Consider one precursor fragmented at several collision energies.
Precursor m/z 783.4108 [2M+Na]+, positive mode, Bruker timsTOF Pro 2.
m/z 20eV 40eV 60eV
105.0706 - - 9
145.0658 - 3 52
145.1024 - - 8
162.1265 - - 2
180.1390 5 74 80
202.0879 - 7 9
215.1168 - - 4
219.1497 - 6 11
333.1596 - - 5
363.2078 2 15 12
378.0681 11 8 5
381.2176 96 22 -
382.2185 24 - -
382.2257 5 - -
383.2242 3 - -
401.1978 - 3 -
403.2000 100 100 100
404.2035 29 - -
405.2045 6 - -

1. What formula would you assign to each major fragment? 403.2000 C23H28N2NaO3+, 219.1497 C13H19N2O+, 180.1390 C11H18NO+, 145.0658 C10H9O+
2. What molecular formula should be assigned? C23H28N2O3
3. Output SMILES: Cc1ccc(CC(CO)CNC(=O)CNC(=O)c2ccc3c(c2)CCC3)cc1
